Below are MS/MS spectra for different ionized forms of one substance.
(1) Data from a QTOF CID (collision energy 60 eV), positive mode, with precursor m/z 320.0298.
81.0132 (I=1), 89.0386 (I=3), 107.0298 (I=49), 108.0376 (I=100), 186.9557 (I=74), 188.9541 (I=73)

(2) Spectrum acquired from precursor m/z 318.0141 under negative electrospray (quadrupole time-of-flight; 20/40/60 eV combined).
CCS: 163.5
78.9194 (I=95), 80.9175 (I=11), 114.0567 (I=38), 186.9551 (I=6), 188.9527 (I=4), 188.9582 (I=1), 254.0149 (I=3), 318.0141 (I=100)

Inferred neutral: 319.0225 from 320.0298 as [M+H]+; 319.0214 from 318.0141 as [M-H]-
Q: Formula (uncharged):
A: C12H15BrFNO3
Q: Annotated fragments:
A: from the [M+H]+ precursor, 186.9557 C7H5BrF+; 108.0376 C7H5F+; 107.0298 C7H4F+
Q: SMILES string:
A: CN(Cc1cc(Br)ccc1F)CC(C)(O)C(=O)O
